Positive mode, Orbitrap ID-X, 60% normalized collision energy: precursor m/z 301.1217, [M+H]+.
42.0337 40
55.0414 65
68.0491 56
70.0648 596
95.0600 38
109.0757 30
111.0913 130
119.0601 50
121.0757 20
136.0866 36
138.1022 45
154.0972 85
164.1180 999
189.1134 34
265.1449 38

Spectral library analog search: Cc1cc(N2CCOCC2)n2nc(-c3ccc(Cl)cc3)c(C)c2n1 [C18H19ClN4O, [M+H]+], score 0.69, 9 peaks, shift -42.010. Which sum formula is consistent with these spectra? C16H17ClN4. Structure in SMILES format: Cc1cc(N(C)C)n2nc(-c3ccc(Cl)cc3)c(C)c2n1.
